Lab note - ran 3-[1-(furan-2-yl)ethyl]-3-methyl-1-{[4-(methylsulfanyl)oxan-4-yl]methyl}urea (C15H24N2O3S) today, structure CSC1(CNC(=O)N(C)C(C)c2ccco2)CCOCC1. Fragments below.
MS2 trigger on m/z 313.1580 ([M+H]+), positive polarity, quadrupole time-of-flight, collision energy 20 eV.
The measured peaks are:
95.050  100.0 (C6H7O+)
171.114  85.8 (C8H15N2O2+)
265.156  52.0 (C14H21N2O3+)
145.069  44.7 (C7H13OS+)
97.066  43.1 (C6H9O+)
313.159  18.8 (C15H25N2O3S+)
219.117  16.4 (C9H19N2O2S+)
245.133  13.4 (C11H21N2O2S+)
197.130  12.8 (C10H17N2O2+)
114.092  12.2 (C6H12NO+)
141.104  8.9 (C7H13N2O+)
169.098  8.6 (C8H13N2O2+)
188.076  6.2 (C8H14NO2S+)
101.072  5.9 (C4H9N2O+)
126.092  4.9 (C7H12NO+)
235.146  2.5 (C13H19N2O2+)
